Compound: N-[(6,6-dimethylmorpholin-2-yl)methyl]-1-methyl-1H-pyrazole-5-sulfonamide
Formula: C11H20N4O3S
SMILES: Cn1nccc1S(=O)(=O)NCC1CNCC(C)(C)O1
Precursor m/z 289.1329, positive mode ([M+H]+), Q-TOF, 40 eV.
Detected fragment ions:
174.034 14 C5H8N3O2S+
147.023 3 C4H7N2O2S+
145.007 100 C4H5N2O2S+
128.108 2 C7H14NO+
110.097 7 C7H12N+
101.017 3 C3H5N2S+
98.097 8 C6H12N+
97.040 21
95.061 2
84.081 9 C5H10N+
83.061 5 C4H7N2+
82.066 3 C5H8N+
82.053 4 C4H6N2+
81.071 4 C6H9+
81.045 3 C4H5N2+
CCS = 164.4
